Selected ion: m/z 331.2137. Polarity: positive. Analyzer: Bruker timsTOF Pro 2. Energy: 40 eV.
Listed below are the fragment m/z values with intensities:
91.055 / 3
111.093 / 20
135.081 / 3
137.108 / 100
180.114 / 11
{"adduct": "[M+H]+", "formula": "C18H26N4O2", "groups": "urea, benzene ring, pyrazole", "smiles": "CCOc1ccccc1CNC(=O)NC(C)c1c(C)nn(C)c1C"}
